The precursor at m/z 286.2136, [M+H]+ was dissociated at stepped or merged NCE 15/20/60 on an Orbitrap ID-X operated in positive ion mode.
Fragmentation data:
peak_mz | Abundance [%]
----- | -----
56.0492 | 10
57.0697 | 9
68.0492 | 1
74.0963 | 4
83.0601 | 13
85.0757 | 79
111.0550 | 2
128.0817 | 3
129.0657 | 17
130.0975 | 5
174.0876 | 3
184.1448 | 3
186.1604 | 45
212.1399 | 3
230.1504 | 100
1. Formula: C14H27N3O3
2. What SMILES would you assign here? CC(C)(C)OC(=O)N1CCNC(C(=O)NC(C)(C)C)C1
